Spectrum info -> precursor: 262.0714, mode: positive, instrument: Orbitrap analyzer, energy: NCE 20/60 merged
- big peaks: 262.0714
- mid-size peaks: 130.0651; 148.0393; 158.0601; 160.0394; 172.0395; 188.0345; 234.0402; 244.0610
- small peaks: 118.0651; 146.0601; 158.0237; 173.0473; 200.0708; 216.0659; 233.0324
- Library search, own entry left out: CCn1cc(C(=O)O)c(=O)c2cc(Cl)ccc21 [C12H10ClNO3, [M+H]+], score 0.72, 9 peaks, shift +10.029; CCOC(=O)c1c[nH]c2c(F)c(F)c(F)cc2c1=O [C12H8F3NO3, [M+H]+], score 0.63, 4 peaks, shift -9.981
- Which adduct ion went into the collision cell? [M+H]+
- Which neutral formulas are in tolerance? C9H7F4N5 (+1.4 ppm), C6H17ClN3O4P (-1.5 ppm), C13H11NO5 (+1.5 ppm), C14H15NS2 (-1.8 ppm), C8H12ClN5O3 (+4.8 ppm); 11 CHNOPSFCl formulas within 5 ppm
- So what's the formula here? C13H11NO5
- Compound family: Quinoline carboxylic acids
- SMILES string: CCn1cc(C(=O)O)c(=O)c2cc3c(cc21)OCO3
- Name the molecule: oxolinic acid
